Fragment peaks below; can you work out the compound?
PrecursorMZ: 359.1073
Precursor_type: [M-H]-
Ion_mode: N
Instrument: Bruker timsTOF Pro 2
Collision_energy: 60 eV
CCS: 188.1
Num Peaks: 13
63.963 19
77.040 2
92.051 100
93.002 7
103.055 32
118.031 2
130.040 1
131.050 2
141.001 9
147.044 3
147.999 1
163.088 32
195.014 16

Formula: C18H20N2O4S
Smiles: CCNC(=O)c1cccc(NC(=O)c2ccccc2S(=O)(=O)CC)c1
